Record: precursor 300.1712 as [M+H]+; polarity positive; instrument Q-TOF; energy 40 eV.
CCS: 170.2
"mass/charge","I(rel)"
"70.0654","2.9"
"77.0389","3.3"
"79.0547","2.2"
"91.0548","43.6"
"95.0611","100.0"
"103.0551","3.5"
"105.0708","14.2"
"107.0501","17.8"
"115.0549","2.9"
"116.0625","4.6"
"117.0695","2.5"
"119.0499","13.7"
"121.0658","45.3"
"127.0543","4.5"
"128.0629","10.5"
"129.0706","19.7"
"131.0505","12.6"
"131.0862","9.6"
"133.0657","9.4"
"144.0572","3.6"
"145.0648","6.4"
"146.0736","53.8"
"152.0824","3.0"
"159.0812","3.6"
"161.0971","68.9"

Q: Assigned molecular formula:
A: C17H21N3O2
Q: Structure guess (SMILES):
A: COc1ccc(C2CCCN2C(=O)Cn2cc(C)cn2)cc1
